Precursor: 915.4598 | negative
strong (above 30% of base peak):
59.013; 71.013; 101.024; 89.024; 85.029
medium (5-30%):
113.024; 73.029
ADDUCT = [M+HCOO]-
NEUTRAL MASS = 870.4613
FORMULA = C44H70O17
FRAGMENTS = 113.024 C5H5O3-, 101.024 C4H5O3-, 89.024 C3H5O3-, 71.013 C3H3O2-, 59.013 C2H3O2-
CLASS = Steroids and steroid derivatives
NAME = 17-Hydroxy sprengerinin C
SMILES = CC1CCC2(OC1)OC1CC3C4CC=C5CC(OC6OC(CO)C(OC7OCC(O)C(O)C7O)C(O)C6OC6OC(C)C(O)C(O)C6O)CCC5(C)C4CCC3(C)C1(O)C2C
INSTRUMENT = Orbitrap ID-X
COLLISION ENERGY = NCE 60%
